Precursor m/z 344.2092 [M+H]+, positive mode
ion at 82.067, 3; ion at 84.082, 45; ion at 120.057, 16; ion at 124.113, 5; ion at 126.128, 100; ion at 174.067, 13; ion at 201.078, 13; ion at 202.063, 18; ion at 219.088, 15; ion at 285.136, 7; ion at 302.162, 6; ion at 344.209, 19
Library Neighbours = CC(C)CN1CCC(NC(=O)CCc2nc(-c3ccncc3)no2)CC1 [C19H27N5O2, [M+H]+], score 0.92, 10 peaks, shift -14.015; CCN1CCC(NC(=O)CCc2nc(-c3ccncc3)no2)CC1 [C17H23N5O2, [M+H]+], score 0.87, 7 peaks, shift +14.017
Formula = C18H25N5O2
Diagnostic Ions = 84.082 = tetrahydropyridinium (piperidine type)
Smiles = c1cc(-c2noc(CCC(=O)NC3CCN(C(C)C)CC3)n2)ccn1
Instrument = Bruker timsTOF Pro 2
Collision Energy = 40 eV
Ccs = 181.0
